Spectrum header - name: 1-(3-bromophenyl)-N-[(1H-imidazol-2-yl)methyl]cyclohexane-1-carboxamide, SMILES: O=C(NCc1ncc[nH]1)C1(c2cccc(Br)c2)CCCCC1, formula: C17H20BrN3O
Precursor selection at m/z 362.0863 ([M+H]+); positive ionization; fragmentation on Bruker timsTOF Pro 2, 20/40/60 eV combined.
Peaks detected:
Tall, over 30%: 168.9651 [C7H6Br+]; 362.0873 [C17H21BrN3O+]. Medium, 5 to 30%: 81.0453 [C4H5N2+]; 81.0706 [C6H9+]; 90.0469 [C7H6+]; 237.0280 [C12H14Br+].
